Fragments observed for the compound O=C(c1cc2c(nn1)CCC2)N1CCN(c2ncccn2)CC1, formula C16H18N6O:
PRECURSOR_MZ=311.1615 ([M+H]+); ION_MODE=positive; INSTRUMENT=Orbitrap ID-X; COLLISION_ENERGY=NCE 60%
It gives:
65.0382 3
80.0491 8 C5H6N+
92.0491 18
95.0600 10 C5H7N2+
119.0600 13 C7H7N2+
121.0756 3 C7H9N2+
122.0709 100 C6H8N3+
146.0709 7 C8H8N3+
149.0820 4 C7H9N4+
165.0656 10
186.1023 2 C11H12N3+
190.0972 19 C10H12N3O+
